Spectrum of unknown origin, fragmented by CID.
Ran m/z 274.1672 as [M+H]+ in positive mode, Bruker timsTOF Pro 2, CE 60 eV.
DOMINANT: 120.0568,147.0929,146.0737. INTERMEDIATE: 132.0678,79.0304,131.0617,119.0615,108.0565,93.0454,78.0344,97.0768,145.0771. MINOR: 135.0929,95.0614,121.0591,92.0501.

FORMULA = C14H19N5O
SMILES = COC1CC(c2nc(C)c(C)[nH]2)N(c2ncccn2)C1
